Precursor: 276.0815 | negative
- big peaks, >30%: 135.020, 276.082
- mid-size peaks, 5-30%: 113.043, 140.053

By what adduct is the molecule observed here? [M-H]-. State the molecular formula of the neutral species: C13H15N3O2S. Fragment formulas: 140.053 C7H10NS-; 135.020 C6H3N2O2-. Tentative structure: CC(C)(C)c1ncsc1C(=O)Nc1ncccc1O. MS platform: Bruker timsTOF Pro 2. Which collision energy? 20 eV. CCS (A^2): 163.2.
